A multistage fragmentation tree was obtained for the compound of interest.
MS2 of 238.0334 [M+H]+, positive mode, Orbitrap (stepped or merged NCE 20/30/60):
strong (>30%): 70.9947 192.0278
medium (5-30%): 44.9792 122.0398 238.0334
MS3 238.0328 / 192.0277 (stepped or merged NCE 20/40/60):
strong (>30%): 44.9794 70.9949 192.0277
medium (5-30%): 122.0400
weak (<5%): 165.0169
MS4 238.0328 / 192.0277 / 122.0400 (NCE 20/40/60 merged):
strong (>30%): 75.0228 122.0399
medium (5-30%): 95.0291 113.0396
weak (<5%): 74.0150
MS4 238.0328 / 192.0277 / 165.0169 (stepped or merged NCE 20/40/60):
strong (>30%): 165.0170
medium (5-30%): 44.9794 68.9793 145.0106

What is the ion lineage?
C11H9FNO2S+, minus CH2O2 gives C10H7FNS+, minus CHN gives C9H6FS+
1. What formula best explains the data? C11H8FNO2S
2. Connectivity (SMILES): O=C(O)Cc1csc(-c2ccc(F)cc2)n1
